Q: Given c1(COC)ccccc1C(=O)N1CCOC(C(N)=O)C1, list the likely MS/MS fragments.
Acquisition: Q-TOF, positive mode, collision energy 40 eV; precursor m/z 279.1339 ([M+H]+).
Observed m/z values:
strong [above 30% of base peak]: 91.0543 / 119.0496 / 149.0604
medium [5-30%]: 132.0450 / 160.0762
CCS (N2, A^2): 155.5
